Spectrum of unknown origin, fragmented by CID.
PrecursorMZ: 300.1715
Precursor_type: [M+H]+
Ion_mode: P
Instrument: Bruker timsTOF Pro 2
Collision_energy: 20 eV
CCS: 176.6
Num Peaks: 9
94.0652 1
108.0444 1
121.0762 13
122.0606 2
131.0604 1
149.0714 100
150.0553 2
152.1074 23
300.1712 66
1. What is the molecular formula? C17H21N3O2
2. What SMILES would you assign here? CCOc1ccccc1N(C)C(=O)C1CC1c1cnn(C)c1
